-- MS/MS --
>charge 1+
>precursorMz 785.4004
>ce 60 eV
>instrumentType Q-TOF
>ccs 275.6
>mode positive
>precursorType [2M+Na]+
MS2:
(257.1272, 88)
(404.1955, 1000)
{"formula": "C22H27N3O3", "fragments": "404.1955 C22H27N3NaO3+, 257.1272 C13H18N2NaO2+", "smiles": "COc1cc(C(=O)N2CCN(C(=O)NCCc3ccccc3)CC2)ccc1C", "name": "4-(3-methoxy-4-methylbenzoyl)-N-(2-phenylethyl)piperazine-1-carboxamide"}
